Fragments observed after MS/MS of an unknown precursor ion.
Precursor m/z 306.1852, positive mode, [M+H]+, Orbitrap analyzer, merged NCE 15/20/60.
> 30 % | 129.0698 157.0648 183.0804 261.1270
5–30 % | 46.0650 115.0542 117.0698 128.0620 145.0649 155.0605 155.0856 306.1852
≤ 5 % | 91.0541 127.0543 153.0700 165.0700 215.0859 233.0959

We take [M+H]+, so the intact neutral weighs 306.1852 - 1.0073 = 305.1779 Da.
9 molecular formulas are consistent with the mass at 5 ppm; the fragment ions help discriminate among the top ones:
C21H23NO -0.1 ppm, 96%
C13H25ClFN5 -1.1 ppm, 68%
C11H21F2N7O +1.2 ppm, 53%
C18H24FNO2 -3.9 ppm, 54%
C14H20FN7 +4.9 ppm, 40%
With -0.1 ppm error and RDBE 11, C21H23NO fits the fragments better than the alternatives.
Annotated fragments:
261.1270 C19H17O+, loss of dimethylamine or ethylamine (C2H7N)
183.0804 C13H11O+, loss of C8H13N
157.0648 C11H9O+, loss of C10H15N
145.0649 C10H9O+, loss of C11H15N
129.0698 C10H9+, loss of C11H15NO
117.0698 C9H9+, loss of C12H15NO
46.0650 C2H8N+, loss of C19H16O
Our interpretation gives Dapoxetine (C21H23NO): CN(C)C(CCOc1cccc2ccccc12)c1ccccc1
What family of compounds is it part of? Benzenoids / Naphthalenes
